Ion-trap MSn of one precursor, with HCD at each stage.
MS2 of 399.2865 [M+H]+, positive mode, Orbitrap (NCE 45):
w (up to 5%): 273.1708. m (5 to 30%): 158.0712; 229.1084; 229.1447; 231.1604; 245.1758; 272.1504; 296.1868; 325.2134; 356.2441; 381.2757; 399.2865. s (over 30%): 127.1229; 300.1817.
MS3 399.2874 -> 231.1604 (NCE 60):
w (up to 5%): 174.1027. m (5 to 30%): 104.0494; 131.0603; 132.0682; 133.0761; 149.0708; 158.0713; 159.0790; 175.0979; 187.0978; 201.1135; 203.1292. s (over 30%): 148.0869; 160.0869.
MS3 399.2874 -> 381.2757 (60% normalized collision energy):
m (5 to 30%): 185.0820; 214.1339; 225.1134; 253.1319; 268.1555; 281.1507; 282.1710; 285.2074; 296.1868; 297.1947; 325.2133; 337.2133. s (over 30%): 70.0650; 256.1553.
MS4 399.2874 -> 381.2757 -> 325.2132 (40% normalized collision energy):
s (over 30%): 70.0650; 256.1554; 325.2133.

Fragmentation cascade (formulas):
C22H35N6O+ -(C9H16N2O)-> C13H19N4+
C22H35N6O+ -(H2O)-> C22H33N6+ -(C4H8)-> C18H25N6+
FORMULA: C22H34N6O
SMILES: CCN(CC)c1nc(C(=O)N2CCN(CC(C)C)CC2)nc2nc(C)cc(C)c12
NAME: N,N-DIETHYL-5,7-DIMETHYL-2-[4-(2-METHYLPROPYL)PIPERAZINE-1-CARBONYL]PYRIDO[2,3-D]PYRIMIDIN-4-AMINE
